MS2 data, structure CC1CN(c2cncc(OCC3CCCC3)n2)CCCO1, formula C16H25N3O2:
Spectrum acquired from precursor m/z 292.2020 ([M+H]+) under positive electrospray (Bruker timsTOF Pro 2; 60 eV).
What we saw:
HIGH, > 30 %: 96.0581 [C4H6N3+]; 124.0519 [C5H6N3O+]; 136.0525 [C6H6N3O+]; 152.0828 [C7H10N3O+]
MID, 5–30 %: 80.0507 [C5H6N+]; 83.0491 [C5H7O+]; 95.0615 [C5H7N2+]; 97.0732; 124.0884 [C6H10N3+]; 135.0560 [C7H7N2O+]; 181.0985; 210.1243 [C10H16N3O2+]
